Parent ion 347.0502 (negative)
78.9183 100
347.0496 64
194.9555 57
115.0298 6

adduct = [M-H]-
formula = C15H17BrN4O
precursor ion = C15H16BrN4O-
fragments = 194.9555 C7H4BrN2-; 115.0298 C7H3N2-; 78.9183 Br-
class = Benzenoids > Benzene and substituted derivatives > Benzoic acids and derivatives
groups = amide, tertiary amine, benzene ring, piperidine, imidazole, aryl bromide
smiles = O=C(NC1CN2CCC1CC2)c1cc(Br)cc2[nH]cnc12
instrument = Orbitrap ID-X, MSn scans merged into one pseudo-MS2
collision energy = merged NCE 20/40/60
